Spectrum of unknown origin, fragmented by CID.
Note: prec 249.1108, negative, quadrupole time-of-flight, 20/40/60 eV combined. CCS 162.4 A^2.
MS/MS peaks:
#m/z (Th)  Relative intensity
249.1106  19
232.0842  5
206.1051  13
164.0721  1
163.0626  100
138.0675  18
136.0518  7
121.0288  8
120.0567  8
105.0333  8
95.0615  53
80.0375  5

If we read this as [M-H]-, the neutral should be 249.1108 + 1.0073 = 250.1181 Da.
Got 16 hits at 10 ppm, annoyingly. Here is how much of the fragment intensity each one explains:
C10H14N6O2 +1.0 ppm, 100%
C10H22N2OS2 +2.9 ppm, 78%
C7H15FN6O3 -3.6 ppm, 49%
C5H14F4N6O +6.2 ppm, 67%
C9H18N2O6 +6.4 ppm, 86%
C10H14N6O2 explains the most fragment signal, so it is taken as the formula (+1.0 ppm, 7 rings plus double bonds).
Identify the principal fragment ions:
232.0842 C10H10N5O2-, loss of ammonia (H3N)
206.1051 C9H12N5O-, loss of isocyanic acid (CHNO)
163.0626 C7H7N4O-, loss of C3H6N2O
95.0615 C5H7N2-, loss of C5H6N4O2
80.0375 C4H4N2-, loss of C6H9N4O2
The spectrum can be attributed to {1-[5-(5-ethyl-1H-pyrazol-3-yl)-1,2,4-oxadiazol-3-yl]ethyl}urea, C10H14N6O2, c1c(-c2nc(C(C)NC(N)=O)no2)n[nH]c1CC.
